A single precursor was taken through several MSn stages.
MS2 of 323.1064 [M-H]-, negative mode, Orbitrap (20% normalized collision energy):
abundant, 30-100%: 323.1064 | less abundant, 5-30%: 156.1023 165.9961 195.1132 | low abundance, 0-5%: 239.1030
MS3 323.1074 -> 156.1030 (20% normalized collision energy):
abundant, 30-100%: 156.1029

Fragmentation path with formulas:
C15H19N2O4S- -(C7H5NO2S)-> C8H14NO2-
FORMULA: C15H20N2O4S
SMILES: O=C(O)CCC1CCCN(C(=O)CNC(=O)c2cccs2)C1
